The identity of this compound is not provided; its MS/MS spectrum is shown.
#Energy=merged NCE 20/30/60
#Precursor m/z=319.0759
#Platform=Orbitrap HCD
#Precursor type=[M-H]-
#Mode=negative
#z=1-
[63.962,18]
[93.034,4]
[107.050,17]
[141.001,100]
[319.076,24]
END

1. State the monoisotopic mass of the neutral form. 320.0831
2. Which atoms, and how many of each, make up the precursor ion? C15H15N2O4S-
3. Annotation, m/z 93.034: C6H5O-
4. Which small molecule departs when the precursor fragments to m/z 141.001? C9H10N2O2
5. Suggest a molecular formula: C15H16N2O4S
6. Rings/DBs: 9
7. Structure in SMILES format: Cc1ccccc1OCC(=O)NNS(=O)(=O)c1ccccc1
